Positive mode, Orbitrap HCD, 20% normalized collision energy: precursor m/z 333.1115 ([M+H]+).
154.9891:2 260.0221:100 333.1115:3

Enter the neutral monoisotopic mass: 332.1040. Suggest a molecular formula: C16H17ClN4O2. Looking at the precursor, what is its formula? C16H18ClN4O2+. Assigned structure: CC(C)CNC(=O)c1ccc(NC(=O)c2ccnnc2)cc1Cl.
